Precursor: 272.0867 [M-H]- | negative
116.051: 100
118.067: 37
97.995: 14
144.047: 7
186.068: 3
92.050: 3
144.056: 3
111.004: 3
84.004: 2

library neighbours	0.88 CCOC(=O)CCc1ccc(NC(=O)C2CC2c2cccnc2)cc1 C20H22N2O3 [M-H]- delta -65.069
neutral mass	273.0936
formula	C14H15N3OS
fragments	144.047 C9H6NO-; 118.067 C8H8N-; 116.051 C8H6N-; 97.995 C3H2N2S-; 92.050 C6H6N-
smiles	CCc1csc(NC(=O)C2CC2c2cccnc2)n1
name	N-(4-ethyl-1,3-thiazol-2-yl)-2-(pyridin-3-yl)cyclopropane-1-carboxamide
instrument	Bruker timsTOF Pro 2
collision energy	60 eV
ccs	170.8
